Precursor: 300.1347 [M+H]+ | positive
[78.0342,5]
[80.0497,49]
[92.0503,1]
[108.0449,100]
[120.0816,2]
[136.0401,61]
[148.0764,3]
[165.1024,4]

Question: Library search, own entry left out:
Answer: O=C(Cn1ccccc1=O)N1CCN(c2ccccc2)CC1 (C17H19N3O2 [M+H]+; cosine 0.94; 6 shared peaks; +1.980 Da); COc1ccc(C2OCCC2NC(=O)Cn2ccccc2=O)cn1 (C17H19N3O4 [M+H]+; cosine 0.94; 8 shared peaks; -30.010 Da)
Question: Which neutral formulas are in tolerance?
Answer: C8H19ClFN7O2 (+0.5 ppm), C16H17N3O3 (+1.4 ppm), C13H18FN3O4 (-2.4 ppm), C13H21ClF3NO (+3.5 ppm), C14H16F3N3O (+9.6 ppm); 32 CHNOPSFCl formulas within 10 ppm
Question: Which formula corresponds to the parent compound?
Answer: C16H17N3O3
Question: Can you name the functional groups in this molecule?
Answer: amide, pyridine
Question: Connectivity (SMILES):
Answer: O=C(Cn1ccccc1=O)NC1CCOC1c1cccnc1
Question: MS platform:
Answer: Bruker timsTOF Pro 2
Question: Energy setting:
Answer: 40 eV
Question: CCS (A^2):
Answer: 160.9
